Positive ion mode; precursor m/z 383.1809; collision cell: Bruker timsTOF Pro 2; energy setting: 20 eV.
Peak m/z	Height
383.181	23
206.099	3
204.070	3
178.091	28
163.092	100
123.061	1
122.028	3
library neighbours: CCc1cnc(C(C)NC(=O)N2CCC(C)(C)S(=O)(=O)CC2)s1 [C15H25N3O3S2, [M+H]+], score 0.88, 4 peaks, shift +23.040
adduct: [M+H]+
candidate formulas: C19H27FN2O3S (+2.6 ppm), C15H26N8S2 (+3.8 ppm), C14H27F5N2O2S (+6.0 ppm), C18H26F4O4 (-8.1 ppm), C17H27N4O4P (-8.8 ppm); 86 CHNOPSFCl formulas within 10 ppm
formula: C19H27FN2O3S
fragments: 178.091 C7H16NO2S+, 163.092 C11H12F+
smiles: Cc1cc(C(NC(=O)N2CCC(C)(C)S(=O)(=O)CC2)C2CC2)ccc1F
